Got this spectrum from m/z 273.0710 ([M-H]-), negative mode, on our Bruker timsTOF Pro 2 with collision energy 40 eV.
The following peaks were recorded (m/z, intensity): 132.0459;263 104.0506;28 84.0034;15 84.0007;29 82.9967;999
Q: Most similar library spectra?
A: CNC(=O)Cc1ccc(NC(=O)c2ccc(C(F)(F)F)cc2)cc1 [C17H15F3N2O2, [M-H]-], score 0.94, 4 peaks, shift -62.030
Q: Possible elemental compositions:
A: C14H14N2O2S (+2.5 ppm), C10H14N2O7 (-6.7 ppm), C8H17Cl2FN4O (+7.0 ppm), C11H18N2O2S2 (-9.8 ppm); 40 CHNOPSFCl formulas within 10 ppm
Q: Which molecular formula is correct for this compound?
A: C14H14N2O2S
Q: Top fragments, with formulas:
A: 132.0459 C8H6NO-; 82.9967 C4H3S-
Q: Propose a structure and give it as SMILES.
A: CNC(=O)Cc1ccc(NC(=O)c2cccs2)cc1
